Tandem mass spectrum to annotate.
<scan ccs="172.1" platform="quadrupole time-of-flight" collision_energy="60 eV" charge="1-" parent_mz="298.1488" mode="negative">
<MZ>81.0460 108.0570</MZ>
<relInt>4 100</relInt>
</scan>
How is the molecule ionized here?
[M-H]-
Chemical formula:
C13H19F2N5O
Structure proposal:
Cc1nnccc1NC(=O)NCC1CCCN1CC(F)F
